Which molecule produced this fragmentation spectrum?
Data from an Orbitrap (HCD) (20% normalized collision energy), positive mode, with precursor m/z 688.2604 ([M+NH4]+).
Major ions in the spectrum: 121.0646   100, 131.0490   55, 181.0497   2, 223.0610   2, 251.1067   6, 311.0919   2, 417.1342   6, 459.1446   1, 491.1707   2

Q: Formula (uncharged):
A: C34H38O14
Q: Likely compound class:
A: Prenol lipids / Terpene glycosides
Q: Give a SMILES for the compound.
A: COC(=O)C1=COC(OC2OC(CO)C(O)C(O)C2O)C(=CCOC(=O)C=Cc2ccccc2)C1CC(=O)OCCc1ccc(O)cc1
